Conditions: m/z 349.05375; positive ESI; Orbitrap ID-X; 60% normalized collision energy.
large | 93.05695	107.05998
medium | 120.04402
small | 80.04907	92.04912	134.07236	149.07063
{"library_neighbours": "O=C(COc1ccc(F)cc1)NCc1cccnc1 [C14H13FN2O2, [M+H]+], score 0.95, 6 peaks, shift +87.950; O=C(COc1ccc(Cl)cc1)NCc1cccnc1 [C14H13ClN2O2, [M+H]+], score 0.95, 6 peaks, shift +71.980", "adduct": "[M+H]+", "formula": "C16H17BrN2O2", "fragments": "149.07063 C8H9N2O+; 120.04402 C7H6NO+; 107.05998 C6H7N2+; 93.05695 C6H7N+; 80.04907 C5H6N+", "smiles": "c1ccc(CNC(=O)COc2c(C)cc(C)cc2Br)cn1"}
